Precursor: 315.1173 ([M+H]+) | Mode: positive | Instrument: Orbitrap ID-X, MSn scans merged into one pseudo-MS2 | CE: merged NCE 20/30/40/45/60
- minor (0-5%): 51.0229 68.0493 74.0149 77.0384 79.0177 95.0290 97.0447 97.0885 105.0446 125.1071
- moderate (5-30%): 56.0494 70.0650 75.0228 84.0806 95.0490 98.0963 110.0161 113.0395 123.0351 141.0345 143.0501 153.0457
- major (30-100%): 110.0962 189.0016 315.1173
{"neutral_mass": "314.1100", "formula": "C14H19FN2O3S", "precursor_ion": "C14H20FN2O3S+", "fragments": "189.0016 C7H6FO3S+, 113.0395 C6H6FO+, 110.0962 C7H12N+, 110.0161 C6H3FO+, 98.0963 C6H12N+, 84.0806 C5H10N+, 75.0228 C6H3+, 56.0494 C3H6N+", "smiles": "COc1ccc(S(=O)(=O)N2CC(N3CCCC3)C2)cc1F"}
